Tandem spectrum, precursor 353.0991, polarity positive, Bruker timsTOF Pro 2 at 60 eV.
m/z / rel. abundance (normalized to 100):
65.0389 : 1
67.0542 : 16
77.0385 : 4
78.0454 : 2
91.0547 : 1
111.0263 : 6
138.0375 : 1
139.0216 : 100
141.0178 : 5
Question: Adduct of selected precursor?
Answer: [M+H]+
Question: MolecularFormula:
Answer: C16H20N2O3S2
Question: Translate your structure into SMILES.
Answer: Cc1cc(C(=O)NCc2ccccc2S(=O)(=O)N(C)C)sc1C
Question: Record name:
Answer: N-{[2-(dimethylsulfamoyl)phenyl]methyl}-4,5-dimethylthiophene-2-carboxamide
